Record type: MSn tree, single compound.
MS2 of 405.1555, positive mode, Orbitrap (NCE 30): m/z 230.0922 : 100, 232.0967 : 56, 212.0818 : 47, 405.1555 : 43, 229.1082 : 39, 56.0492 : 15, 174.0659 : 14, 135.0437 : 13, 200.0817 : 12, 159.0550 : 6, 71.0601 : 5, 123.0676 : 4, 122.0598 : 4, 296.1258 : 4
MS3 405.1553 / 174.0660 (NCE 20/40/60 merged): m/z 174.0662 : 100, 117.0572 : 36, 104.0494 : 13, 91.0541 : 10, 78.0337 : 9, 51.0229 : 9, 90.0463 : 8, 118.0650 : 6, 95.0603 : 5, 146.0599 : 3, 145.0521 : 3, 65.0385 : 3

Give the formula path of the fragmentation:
C22H21N4O4+, minus C13H13NO3 gives C9H8N3O+
What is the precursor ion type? [M+H]+. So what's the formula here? C22H20N4O4. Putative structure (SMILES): O=C(CC1COc2ccccc2O1)N1CC(n2nc(-c3ccncc3)ccc2=O)C1.
